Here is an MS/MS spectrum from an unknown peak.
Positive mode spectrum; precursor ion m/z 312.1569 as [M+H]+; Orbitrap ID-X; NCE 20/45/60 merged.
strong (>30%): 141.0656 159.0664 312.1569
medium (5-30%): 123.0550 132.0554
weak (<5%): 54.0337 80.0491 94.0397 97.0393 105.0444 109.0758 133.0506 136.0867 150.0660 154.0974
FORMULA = C15H17N7O
SMILES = Cc1cc(C(=O)N(C)C2CN(c3nccnc3C#N)C2)nn1C
